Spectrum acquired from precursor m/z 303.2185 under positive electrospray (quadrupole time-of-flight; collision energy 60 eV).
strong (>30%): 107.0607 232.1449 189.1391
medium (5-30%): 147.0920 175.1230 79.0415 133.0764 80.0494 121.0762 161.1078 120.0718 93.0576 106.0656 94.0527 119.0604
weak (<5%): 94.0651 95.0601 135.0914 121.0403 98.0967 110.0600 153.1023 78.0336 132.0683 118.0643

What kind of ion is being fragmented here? [M+H]+
Which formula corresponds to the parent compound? C17H26N4O
Which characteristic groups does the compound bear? aniline nitrogen; urea; pyridine; piperidine
Annotation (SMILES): N(CCC1CCN(c2ccncc2)CC1)C(=O)N(C)CC=C
